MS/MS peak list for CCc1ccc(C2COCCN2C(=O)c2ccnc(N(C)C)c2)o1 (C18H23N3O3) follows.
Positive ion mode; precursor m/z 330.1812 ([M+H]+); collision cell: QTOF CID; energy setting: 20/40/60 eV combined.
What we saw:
[80.049, 5](C5H6N+) [94.065, 9](C6H8N+) [107.060, 5](C6H7N2+) [107.073, 4](C7H9N+) [121.076, 14](C7H9N2+) [122.084, 29](C7H10N2+) [136.100, 45](C8H12N2+) [148.087, 5](C8H10N3+) [149.073, 9](C8H9N2O+) [149.108, 10](C9H13N2+) [192.114, 17](C10H14N3O+) [330.182, 100](C18H24N3O3+)
CCS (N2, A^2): 181.5
